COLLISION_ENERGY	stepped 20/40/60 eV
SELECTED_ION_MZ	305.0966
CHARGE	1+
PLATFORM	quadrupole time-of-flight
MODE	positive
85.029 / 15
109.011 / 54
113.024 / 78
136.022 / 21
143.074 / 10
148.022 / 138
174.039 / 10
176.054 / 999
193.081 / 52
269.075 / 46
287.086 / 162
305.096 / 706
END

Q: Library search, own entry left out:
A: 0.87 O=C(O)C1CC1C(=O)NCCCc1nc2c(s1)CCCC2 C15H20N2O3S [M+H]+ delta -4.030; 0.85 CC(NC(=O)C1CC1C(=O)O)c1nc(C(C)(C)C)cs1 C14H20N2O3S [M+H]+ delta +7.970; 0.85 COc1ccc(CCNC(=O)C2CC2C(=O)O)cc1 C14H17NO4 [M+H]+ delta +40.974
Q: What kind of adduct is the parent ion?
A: [M+H]+
Q: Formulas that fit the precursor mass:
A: C12H23ClF2S2 (-1.5 ppm), C13H10F2N6O (+3.0 ppm), C15H16N2O3S (+3.8 ppm), C10H20ClF2N2O2P (-8.5 ppm); 62 CHNOPSFCl formulas within 10 ppm
Q: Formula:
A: C15H16N2O3S
Q: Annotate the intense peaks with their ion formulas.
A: 287.086 C15H15N2O2S+; 176.054 C10H10NS+; 148.022 C8H6NS+
Q: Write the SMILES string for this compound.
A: O=C(O)C1CC1C(=O)NCCCc1nc2ccccc2s1
